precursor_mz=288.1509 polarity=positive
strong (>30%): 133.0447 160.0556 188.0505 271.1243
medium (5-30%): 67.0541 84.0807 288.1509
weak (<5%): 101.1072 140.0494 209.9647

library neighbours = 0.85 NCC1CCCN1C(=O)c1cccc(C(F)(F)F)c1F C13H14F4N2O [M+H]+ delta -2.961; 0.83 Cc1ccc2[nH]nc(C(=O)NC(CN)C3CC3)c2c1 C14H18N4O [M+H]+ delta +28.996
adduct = [M+H]+
formula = C16H18FN3O
fragments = 271.1243 C16H16FN2O+, 188.0505 C11H7FNO+, 160.0556 C10H7FN+, 101.1072 C5H13N2+, 84.0807 C5H10N+, 67.0541 C5H7+
smiles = NC(CNC(=O)c1c[nH]cc1-c1ccc(F)cc1)C1CC1
instrument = Orbitrap ID-X
collision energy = merged NCE 15/20/60
